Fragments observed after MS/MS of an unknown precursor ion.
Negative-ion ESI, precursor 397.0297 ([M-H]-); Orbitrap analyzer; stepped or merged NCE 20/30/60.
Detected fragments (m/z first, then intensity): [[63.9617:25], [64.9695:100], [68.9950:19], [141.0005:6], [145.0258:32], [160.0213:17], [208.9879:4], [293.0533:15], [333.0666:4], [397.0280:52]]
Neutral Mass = 398.0371
Precursor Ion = C17H12F3N2O2S2-
Formula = C17H13F3N2O2S2
Rdbe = 11
Groups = sulfonamide; benzene ring; pyridine; thiophene; trifluoromethyl
Smiles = O=S(=O)(NCc1ccnc(-c2ccsc2)c1)c1ccccc1C(F)(F)F
